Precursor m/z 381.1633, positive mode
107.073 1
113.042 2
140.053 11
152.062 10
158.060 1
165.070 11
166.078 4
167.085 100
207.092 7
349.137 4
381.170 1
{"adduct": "[M+H]+", "formula": "C22H24N2O2S", "fragments": "167.085 C13H11+; 165.070 C13H9+; 140.053 C7H10NS+", "smiles": "COC(CNC(=O)NC(c1ccccc1)c1ccccc1)c1ccc(C)s1", "instrument": "Orbitrap ID-X", "collision_energy": "merged NCE 20/30/60"}
